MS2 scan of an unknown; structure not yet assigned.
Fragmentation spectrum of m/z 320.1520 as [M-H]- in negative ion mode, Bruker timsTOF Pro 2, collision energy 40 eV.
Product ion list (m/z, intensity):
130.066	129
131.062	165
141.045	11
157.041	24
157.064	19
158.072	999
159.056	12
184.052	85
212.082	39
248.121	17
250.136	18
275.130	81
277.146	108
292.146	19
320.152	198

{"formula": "C18H19N5O", "smiles": "c12c(cnn1C)CCC(C(=O)Nc1cccc(-c3cn[nH]c3)c1)C2"}
